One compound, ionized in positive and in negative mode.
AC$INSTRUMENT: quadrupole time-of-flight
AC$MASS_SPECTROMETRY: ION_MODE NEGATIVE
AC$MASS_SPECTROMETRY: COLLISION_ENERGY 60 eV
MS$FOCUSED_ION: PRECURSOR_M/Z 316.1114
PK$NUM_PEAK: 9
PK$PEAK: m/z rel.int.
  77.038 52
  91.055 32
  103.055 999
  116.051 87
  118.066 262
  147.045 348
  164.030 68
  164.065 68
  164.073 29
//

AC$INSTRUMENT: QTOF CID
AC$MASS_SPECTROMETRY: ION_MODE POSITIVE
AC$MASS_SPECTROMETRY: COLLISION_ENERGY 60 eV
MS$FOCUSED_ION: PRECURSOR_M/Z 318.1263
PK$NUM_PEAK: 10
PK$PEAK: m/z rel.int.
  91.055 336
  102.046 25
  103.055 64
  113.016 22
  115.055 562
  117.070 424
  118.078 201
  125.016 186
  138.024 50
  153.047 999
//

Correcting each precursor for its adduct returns 317.1187 from 316.1114 as [M-H]-, 317.1190 from 318.1263 as [M+H]+.
Formula	C18H20ClNO2
Fragments	from the [M+H]+ precursor, 153.047 C9H10Cl+; 118.078 C9H10+; 117.070 C9H9+; 115.055 C9H7+; 91.055 C7H7+
Smiles	Cc1cc(Cl)cc(C)c1CNC(Cc1ccccc1)C(=O)O
Name	(2R)-2-{[(4-chloro-2,6-dimethylphenyl)methyl]amino}-3-phenylpropanoic acid
